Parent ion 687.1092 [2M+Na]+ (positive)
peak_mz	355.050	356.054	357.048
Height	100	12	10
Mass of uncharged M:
332.0598
Molecular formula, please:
C13H17ClN2O4S
Instrument:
Bruker timsTOF Pro 2
Collision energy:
20 eV
Collision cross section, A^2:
256.6
